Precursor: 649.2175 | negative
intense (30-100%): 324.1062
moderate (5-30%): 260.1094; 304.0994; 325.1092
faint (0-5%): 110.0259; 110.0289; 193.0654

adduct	[2M-H]-
formula	C16H17F2NO4
fragments	304.0994 C16H15FNO4-; 260.1094 C15H15FNO2-
smiles	O=C(O)C1CC1C(=O)NC1(c2ccc(F)cc2F)CCOCC1
instrument	Bruker timsTOF Pro 2
collision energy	40 eV
ccs	239.1
